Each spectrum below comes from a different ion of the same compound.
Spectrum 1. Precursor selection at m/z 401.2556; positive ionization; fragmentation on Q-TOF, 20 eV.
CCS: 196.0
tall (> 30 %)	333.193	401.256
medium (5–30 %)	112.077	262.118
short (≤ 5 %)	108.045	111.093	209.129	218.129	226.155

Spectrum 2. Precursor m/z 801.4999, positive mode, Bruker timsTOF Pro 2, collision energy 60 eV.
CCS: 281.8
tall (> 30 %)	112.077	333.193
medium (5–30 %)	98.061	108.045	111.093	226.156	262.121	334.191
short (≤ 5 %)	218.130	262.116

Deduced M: 400.2483 from 401.2556 as [M+H]+; 400.2463 from 801.4999 as [2M+H]+.
Molecular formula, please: C22H32N4O3
Fragmentation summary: from the [2M+H]+ precursor, 333.193 C17H25N4O3+, 226.156 C11H20N3O2+, 112.077 C6H10NO+, 108.045 C6H6NO+, 98.061 C5H8NO+
Molecular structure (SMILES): C1CCC(Oc2ccc(CNC(=O)C3CCN(C(=O)N4CCCC4)CC3)cn2)C1
